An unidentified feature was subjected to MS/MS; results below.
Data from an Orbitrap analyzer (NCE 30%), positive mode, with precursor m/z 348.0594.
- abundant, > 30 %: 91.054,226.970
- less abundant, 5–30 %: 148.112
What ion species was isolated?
[M+H]+
Molecular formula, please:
C17H18BrNO2
Structure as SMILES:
CN(CCOC(=O)c1cccc(Br)c1)Cc1ccccc1
Which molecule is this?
2-[benzyl(methyl)amino]ethyl 3-bromobenzoate
